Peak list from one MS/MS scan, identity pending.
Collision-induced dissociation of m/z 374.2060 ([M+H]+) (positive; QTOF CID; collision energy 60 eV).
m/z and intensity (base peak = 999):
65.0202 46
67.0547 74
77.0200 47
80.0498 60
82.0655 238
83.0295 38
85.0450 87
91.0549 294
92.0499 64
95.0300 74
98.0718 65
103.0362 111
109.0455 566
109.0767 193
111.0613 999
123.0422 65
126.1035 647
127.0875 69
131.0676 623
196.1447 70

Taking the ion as [M+H]+, the neutral mass is 374.2060 - 1.0073 = 373.1987 Da.
Taking C18H26F3N3O2 from the 54 candidates at 10 ppm (+2.7 ppm error, RDBE 6).
Peak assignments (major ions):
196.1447 C10H18N3O+, loss of C8H9F3O
131.0676 C7H9F2+, loss of C11H18FN3O2
127.0875 C6H11N2O+, loss of C12H16F3NO
126.1035 C6H12N3+, loss of C12H15F3O2
123.0422 C5H6F3+, loss of C13H21N3O2
103.0362 C5H5F2+, loss of C13H22FN3O2
85.0450 C5H6F+, loss of C13H21F2N3O2
82.0655 C5H8N+, loss of C13H19F3N2O2
67.0547 C5H7+, loss of C13H20F3N3O2
The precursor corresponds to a C18H26F3N3O2 species with structure CC(C)c1nc(C2CCN(C(=O)C3CCCCC3C(F)(F)F)CC2)no1.
